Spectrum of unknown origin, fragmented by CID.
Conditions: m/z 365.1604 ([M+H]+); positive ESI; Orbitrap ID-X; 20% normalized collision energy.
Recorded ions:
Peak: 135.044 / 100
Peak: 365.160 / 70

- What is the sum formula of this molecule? C20H20N4O3
- Key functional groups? amide; methoxy; benzene ring; piperazine; furan
- Write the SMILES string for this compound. COc1ccc(C(=O)N2CCN(c3ccc(-c4ccco4)nn3)CC2)cc1
